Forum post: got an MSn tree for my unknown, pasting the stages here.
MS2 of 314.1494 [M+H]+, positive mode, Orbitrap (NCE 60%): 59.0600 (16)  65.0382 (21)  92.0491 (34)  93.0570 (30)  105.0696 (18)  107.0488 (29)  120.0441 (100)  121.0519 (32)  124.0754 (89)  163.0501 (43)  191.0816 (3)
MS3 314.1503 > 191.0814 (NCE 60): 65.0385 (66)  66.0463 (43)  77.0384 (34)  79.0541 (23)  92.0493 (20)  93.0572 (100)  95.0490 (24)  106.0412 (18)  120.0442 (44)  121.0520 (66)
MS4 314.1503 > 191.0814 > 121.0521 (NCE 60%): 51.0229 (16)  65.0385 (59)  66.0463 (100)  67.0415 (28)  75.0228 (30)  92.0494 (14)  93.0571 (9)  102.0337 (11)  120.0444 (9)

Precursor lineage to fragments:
C17H20N3O3+ -(C7H9NO)-> C10H11N2O2+ -(C3H4NO)-> C7H7NO+
Empirical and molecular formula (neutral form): C17H19N3O3. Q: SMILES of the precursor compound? CCOc1ccccc1C=NNC(=O)Nc1ccc(OC)cc1.
